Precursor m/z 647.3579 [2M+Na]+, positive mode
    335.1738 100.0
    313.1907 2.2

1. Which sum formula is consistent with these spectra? C19H24N2O2
2. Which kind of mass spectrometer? Bruker timsTOF Pro 2
3. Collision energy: stepped 20/40/60 eV
4. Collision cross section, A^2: 261.1
